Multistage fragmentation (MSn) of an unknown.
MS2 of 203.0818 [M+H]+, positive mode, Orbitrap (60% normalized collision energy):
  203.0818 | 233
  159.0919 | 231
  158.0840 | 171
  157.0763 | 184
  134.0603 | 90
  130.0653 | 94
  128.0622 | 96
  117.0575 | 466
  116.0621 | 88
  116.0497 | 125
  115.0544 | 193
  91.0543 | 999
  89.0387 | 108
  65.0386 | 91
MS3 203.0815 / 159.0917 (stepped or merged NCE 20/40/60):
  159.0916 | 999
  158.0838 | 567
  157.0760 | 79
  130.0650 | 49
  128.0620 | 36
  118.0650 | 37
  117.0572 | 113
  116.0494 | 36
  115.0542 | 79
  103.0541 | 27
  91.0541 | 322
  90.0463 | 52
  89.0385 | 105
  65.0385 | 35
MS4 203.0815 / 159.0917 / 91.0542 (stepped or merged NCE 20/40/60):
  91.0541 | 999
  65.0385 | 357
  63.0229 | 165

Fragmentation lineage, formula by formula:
C11H11N2O2+, minus CO2 gives C10H11N2+
Formula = C11H10N2O2
Name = 3,4-dimethylcinnoline-6-carboxylic acid
Smiles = Cc1nnc2ccc(C(=O)O)cc2c1C
